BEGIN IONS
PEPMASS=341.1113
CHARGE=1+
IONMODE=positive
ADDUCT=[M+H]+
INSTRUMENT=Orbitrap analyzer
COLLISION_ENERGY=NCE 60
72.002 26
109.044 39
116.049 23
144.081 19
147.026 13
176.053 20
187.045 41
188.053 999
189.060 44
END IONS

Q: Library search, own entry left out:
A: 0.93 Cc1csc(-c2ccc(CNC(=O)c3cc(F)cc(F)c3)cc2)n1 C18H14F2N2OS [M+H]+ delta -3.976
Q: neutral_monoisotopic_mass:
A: 340.1046
Q: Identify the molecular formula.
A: C19H17FN2OS
Q: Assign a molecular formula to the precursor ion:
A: C19H18FN2OS+
Q: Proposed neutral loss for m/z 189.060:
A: C8H7FNO
Q: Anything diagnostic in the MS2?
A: 109.044 = fluorobenzyl
Q: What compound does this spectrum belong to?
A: 2-(3-FLUOROPHENYL)-N-{[4-(4-METHYL-1,3-THIAZOL-2-YL)PHENYL]METHYL}ACETAMIDE
Q: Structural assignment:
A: Cc1csc(-c2ccc(CNC(=O)Cc3cccc(F)c3)cc2)n1
